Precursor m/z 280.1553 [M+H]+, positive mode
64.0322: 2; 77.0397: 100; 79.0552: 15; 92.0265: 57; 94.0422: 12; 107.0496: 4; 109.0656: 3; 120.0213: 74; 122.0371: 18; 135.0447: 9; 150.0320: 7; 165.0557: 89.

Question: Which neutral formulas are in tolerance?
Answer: C15H21NO4 (+3.5 ppm), C13H18FN5O (-5.4 ppm), C8H18FN7O3 (+9.0 ppm); 15 CHNOPSFCl formulas within 10 ppm
Question: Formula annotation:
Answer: C15H21NO4
Question: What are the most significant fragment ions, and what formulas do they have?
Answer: 165.0557 C9H9O3+; 122.0371 C7H6O2+; 120.0213 C7H4O2+; 92.0265 C6H4O+; 77.0397 C6H5+
Question: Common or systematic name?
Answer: 4-[(7-methoxy-1,3-dioxaindan-5-yl)methyl]-2,6-dimethylmorpholine
Question: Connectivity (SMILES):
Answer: COc1cc(CN2CC(C)OC(C)C2)cc2c1OCO2
Question: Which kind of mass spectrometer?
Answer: Bruker timsTOF Pro 2
Question: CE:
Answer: 60 eV
Question: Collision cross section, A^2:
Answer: 167.4
